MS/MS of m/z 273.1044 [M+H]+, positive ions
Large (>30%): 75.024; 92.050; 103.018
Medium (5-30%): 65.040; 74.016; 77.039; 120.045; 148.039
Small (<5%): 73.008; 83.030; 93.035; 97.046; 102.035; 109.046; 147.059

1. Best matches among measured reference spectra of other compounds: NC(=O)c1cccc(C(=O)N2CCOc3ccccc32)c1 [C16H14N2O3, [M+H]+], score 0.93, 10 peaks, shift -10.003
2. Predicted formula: C15H13FN2O2
3. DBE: 10
4. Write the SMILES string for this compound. Cc1ccc(NC(=O)c2cccc(C(N)=O)c2)cc1F
5. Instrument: Bruker timsTOF Pro 2
6. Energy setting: 60 eV
7. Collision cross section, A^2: 167.4
